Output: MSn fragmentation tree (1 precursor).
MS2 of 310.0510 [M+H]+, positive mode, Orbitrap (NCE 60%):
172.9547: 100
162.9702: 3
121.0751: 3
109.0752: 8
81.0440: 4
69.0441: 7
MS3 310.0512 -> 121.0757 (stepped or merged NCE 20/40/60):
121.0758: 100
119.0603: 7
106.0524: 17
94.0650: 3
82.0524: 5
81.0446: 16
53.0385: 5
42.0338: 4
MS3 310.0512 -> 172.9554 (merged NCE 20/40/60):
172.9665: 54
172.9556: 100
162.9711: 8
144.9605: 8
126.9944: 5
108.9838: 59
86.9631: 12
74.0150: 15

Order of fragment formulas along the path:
C14H14Cl2N3O+ -(C7H5Cl2NO)-> C7H9N2+
C14H14Cl2N3O+ -(C7H11N3)-> C7H3Cl2O+
FORMULA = C14H13Cl2N3O
SMILES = O=C(c1ccc(Cl)cc1Cl)N1CC(Cn2ccnc2)C1
